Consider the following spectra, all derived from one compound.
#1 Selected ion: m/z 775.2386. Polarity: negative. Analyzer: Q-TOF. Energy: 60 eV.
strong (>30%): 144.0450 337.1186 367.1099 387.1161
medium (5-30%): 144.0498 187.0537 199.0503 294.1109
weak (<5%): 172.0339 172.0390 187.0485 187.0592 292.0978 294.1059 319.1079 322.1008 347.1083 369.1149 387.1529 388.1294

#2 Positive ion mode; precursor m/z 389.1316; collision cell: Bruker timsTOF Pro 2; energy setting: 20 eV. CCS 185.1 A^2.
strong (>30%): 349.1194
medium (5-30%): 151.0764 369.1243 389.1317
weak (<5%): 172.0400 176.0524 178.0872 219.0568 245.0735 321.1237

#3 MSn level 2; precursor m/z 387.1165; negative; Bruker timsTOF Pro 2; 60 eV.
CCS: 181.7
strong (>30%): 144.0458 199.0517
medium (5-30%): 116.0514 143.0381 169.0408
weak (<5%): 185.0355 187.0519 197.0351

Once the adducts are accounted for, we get 388.1229 from 775.2386 as [2M-H]-, 388.1243 from 389.1316 as [M+H]+, 388.1238 from 387.1165 as [M-H]-.
FORMULA	C20H18F2N2O4
FRAGMENTS	from the [M-H]- precursor, 199.0517 C11H7N2O2-; 185.0355 C10H5N2O2-; 169.0408 C10H5N2O-; 144.0458 C9H6NO-; 143.0381 C9H5NO-
SMILES	COc1ccc(CCNC(=O)c2c[nH]c(=O)c3ccccc23)cc1OC(F)F
NAME	N-{2-[3-(difluoromethoxy)-4-methoxyphenyl]ethyl}-1-oxo-1,2-dihydroisoquinoline-4-carboxamide
